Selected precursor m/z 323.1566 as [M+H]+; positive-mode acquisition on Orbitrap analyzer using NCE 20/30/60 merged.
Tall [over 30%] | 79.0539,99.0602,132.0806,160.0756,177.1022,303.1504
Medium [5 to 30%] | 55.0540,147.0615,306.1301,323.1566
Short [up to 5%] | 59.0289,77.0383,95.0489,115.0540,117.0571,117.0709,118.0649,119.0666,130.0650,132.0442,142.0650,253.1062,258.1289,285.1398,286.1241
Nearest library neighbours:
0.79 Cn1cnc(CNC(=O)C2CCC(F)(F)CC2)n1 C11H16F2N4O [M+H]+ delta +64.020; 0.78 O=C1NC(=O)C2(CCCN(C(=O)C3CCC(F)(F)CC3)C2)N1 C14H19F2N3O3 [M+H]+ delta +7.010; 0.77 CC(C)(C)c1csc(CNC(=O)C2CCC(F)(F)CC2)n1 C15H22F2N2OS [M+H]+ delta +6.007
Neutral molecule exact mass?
322.1493
Candidate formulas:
C17H20F2N2O2 (+0.1 ppm), C19H24ClFO (-2.0 ppm), C14H24ClF5 (+2.0 ppm), C20H19FN2O (+3.7 ppm); 21 CHNOPSFCl formulas within 5 ppm
Best-fit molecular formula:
C17H20F2N2O2
Functional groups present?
amide; benzene ring
What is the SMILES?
c1ccc2c(c1)CC(C(N)=O)CN2C(=O)C1CCCC(F)(F)C1
